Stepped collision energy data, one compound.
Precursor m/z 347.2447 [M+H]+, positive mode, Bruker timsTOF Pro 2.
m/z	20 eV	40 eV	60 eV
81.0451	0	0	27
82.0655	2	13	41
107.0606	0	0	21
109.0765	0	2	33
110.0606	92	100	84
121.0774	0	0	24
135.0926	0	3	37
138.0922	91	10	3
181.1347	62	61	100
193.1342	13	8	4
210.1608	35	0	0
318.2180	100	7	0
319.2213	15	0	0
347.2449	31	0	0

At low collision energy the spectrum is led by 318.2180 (C18H28N3O2+); at high energy, 181.1347 (C10H17N2O+) takes over.
Question: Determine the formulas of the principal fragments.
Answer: 318.2180 C18H28N3O2+, 210.1608 C11H20N3O+, 193.1342 C11H17N2O+, 181.1347 C10H17N2O+, 138.0922 C8H12NO+, 135.0926 C8H11N2+, 121.0774 C7H9N2+, 110.0606 C6H8NO+
Question: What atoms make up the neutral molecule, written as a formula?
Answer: C19H30N4O2
Question: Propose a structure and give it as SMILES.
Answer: CCc1noc(CC)c1CNCC1CCCOC1c1ccnn1CC
